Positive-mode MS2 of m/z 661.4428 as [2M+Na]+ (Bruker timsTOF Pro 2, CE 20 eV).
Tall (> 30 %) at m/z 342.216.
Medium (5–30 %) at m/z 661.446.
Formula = C18H29N3O2
Fragments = 342.216 C18H29N3NaO2+
